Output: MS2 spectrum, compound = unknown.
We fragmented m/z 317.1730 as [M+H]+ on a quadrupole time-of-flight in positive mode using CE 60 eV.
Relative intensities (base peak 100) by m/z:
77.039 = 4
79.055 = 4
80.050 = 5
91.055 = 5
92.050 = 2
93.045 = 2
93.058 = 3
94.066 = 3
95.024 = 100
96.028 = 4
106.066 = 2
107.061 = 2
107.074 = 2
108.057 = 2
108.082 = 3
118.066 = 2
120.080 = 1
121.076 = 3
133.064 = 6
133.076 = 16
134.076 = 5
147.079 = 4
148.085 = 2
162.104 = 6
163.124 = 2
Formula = C15H20N6O2
Smiles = COCc1n[nH]c(C2CN(C(=O)c3cn[nH]c3)CC2C2CC2)n1
